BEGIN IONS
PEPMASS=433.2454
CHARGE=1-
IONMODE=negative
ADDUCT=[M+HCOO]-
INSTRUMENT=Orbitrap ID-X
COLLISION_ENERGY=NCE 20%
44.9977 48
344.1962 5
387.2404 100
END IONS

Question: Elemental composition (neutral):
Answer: C21H32N4O3
Question: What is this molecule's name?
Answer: N-(3-{[({[1-(morpholin-4-yl)cyclohexyl]methyl}carbamoyl)amino]methyl}phenyl)acetamide
Question: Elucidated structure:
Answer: CC(=O)Nc1cccc(CNC(=O)NCC2(N3CCOCC3)CCCCC2)c1
